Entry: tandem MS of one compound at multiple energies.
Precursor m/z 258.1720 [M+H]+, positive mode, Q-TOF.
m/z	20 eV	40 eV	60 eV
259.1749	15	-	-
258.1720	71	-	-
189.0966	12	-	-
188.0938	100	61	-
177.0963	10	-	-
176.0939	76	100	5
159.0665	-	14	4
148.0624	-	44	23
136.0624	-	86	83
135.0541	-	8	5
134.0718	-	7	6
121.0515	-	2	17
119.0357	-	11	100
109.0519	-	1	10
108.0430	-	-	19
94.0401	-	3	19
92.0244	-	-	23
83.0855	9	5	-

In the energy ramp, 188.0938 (C9H10N5+) starts as the base peak and 119.0357 (C5H3N4+) ends as it.
Fragments: 188.0938 C9H10N5+; 176.0939 C8H10N5+; 159.0665 C8H7N4+; 148.0624 C6H6N5+; 136.0624 C5H6N5+; 121.0515 C5H5N4+; 119.0357 C5H3N4+
Formula: C14H19N5
Smiles: CC1(C)CC1CNc1ncnc2c1ncn2C1CC1
Name: 9-cyclopropyl-N-[(2,2-dimethylcyclopropyl)methyl]-9H-purin-6-amine
